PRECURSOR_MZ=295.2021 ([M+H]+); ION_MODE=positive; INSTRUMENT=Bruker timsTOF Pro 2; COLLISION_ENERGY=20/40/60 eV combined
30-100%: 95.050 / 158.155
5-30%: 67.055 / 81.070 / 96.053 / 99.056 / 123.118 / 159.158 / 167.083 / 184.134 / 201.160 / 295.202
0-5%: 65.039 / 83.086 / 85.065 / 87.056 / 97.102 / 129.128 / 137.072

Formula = C16H26N2O3
Smiles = O1CCC(CNC(=O)NC(C)c2ccco2)C1C(C)(C)C
Name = 3-{[(2S,3R)-2-tert-butyloxolan-3-yl]methyl}-1-[1-(furan-2-yl)ethyl]urea
